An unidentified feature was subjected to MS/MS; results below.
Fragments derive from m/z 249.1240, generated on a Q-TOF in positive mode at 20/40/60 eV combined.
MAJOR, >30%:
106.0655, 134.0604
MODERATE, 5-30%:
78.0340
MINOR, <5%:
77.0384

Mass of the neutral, [M+H]+ basis: 249.1240 - 1.0073 = 248.1167 Da
Candidates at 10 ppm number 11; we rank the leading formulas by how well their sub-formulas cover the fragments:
C13H16N2O3 +2.5 ppm, 100%
C7H17N6O2P +6.7 ppm, 100%
C11H13FN6 -7.5 ppm, 100%
C11H18F2N2S +3.4 ppm, 45%
C13H16F4 -8.4 ppm, 1%
Coverage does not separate C13H16N2O3 from C11H13FN6; the formula is C13H16N2O3 (+2.5 ppm, RDBE 7).
So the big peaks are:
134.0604 C8H8NO+, loss of C5H9NO2
106.0655 C7H8N+, loss of C6H9NO3
78.0340 C5H4N+, loss of C8H13NO3
Parts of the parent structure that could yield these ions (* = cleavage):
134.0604 *C(=O)CCc1ccccn1
106.0655 *CCc1ccccn1
78.0340 *c1ccccn1
Answer: C13H16N2O3, O=C(O)C1CCCN1C(=O)CCc1ccccn1
